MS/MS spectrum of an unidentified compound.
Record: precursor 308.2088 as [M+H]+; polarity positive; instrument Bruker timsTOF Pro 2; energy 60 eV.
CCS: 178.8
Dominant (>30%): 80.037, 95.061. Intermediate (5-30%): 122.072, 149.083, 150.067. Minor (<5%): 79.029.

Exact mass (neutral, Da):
307.2008
Formula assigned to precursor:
C15H26N5O2+
What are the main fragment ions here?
150.067 C7H8N3O+; 149.083 C7H9N4+; 122.072 C6H8N3+; 95.061 C5H7N2+; 80.037 C4H4N2+
Formula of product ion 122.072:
C6H8N3+
What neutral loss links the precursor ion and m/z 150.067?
C8H18N2O
Deduce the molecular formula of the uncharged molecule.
C15H25N5O2
How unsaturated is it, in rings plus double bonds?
6
Detected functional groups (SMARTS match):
amide; alcohol; tertiary amine; aniline nitrogen; piperazine
Proposed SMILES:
CC1CN(C(=O)c2cnc(N(C)C)cn2)CC(C)N1CCO
